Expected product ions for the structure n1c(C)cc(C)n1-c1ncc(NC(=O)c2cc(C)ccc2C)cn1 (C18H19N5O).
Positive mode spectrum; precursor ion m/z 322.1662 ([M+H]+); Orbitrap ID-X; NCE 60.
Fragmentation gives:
133.064:100[C9H9O+] 105.069:96[C8H9+] 123.080:27 216.088:14[C10H10N5O+] 133.076:13 79.054:13 190.108:12[C9H12N5+] 191.092:11 103.054:7[C8H7+] 189.101:6[C9H11N5+] 148.063:5 173.058:4 162.090:4 135.079:4 175.061:3 108.068:3 150.066:3 322.165:3[C18H20N5O+] 149.082:3 122.071:3
